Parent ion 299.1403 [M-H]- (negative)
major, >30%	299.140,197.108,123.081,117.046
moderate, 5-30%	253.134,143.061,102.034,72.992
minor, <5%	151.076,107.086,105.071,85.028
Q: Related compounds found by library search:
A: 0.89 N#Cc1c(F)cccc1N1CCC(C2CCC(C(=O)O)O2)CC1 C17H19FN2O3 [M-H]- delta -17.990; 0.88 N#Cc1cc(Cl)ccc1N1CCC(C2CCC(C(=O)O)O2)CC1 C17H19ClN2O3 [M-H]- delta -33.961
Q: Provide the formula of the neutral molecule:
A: C17H20N2O3
Q: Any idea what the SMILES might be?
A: N#Cc1ccc(N2CCC(C3CCC(C(=O)O)O3)CC2)cc1
Q: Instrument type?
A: Bruker timsTOF Pro 2
Q: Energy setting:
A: 40 eV
Q: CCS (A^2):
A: 180.4
